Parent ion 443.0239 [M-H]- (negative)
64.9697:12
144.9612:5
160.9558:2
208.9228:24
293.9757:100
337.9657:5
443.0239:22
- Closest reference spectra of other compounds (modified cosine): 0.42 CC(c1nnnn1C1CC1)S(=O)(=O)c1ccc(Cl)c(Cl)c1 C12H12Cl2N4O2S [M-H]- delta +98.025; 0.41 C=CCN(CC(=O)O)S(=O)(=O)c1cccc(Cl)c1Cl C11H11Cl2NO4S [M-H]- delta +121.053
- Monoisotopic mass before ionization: 444.0313
- Formula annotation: C18H18Cl2N2O5S
- Top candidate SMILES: COc1ccc(NC(=O)c2cc(S(=O)(=O)N3CCOCC3)c(Cl)cc2Cl)cc1
- Instrument: Orbitrap ID-X
- Energy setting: NCE 20%
